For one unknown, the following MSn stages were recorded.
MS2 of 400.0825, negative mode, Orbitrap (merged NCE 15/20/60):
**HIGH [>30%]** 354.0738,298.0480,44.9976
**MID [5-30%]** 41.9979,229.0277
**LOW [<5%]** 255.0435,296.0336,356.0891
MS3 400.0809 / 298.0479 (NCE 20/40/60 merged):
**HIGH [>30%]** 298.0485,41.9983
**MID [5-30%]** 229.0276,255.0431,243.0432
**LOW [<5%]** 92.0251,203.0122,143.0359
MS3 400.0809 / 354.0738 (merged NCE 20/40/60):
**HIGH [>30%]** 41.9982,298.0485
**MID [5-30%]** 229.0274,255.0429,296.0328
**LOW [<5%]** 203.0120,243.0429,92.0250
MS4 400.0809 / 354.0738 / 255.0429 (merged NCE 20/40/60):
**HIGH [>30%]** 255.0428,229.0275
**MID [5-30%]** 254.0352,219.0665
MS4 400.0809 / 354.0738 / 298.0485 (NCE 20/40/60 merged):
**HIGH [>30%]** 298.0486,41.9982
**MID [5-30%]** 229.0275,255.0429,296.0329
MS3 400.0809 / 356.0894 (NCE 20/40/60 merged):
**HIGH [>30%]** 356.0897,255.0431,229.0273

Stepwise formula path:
C18H15ClN5O4-, minus CH2O2 gives C17H13ClN5O2-, minus C3H4O gives C14H9ClN5O-
C18H15ClN5O4-, minus CO2 gives C17H15ClN5O2-
1. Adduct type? [M+HCOO]-
2. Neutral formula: C17H14ClN5O2
3. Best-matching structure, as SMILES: O=c1c2cnc3nc(-c4ccc(Cl)cc4)nn3c2ccn1CCCO
